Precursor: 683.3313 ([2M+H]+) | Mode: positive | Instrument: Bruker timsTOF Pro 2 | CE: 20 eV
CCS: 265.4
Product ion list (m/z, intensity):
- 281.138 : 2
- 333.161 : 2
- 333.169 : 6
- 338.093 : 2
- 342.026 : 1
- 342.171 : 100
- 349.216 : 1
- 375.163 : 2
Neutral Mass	341.1627
Formula	C20H23NO4
Rdbe	10
